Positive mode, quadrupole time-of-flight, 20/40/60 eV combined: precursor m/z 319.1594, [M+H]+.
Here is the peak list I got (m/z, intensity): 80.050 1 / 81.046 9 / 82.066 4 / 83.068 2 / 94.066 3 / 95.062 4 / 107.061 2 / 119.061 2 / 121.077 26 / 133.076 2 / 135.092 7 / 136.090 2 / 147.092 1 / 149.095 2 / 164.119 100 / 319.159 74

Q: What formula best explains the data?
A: C16H22N4OS
Q: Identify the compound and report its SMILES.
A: N(CCc1cccs1)C(=O)CN1CCCC(c2ccn[nH]2)C1
Q: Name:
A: 2-[3-(1H-pyrazol-5-yl)piperidin-1-yl]-N-[2-(thiophen-2-yl)ethyl]acetamide
